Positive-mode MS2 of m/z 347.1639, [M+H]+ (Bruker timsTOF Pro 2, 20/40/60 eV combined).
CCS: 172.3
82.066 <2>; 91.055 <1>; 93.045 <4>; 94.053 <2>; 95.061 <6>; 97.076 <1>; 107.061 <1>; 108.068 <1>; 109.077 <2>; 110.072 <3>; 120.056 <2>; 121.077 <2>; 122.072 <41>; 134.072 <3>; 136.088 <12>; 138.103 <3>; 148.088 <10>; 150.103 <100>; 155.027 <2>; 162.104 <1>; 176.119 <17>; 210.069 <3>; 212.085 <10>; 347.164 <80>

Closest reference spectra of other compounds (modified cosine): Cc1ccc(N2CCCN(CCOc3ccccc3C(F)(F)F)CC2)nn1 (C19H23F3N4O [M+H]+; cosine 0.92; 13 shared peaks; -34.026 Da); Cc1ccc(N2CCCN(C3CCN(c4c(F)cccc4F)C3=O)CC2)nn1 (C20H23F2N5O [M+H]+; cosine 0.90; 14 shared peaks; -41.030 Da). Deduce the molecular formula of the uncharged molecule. C18H23ClN4O. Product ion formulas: 176.119 C10H14N3+; 150.103 C8H12N3+; 148.088 C8H10N3+; 136.088 C7H10N3+; 122.072 C6H8N3+. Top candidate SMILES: Cc1ccc(N2CCCN(CCOc3ccccc3Cl)CC2)nn1.
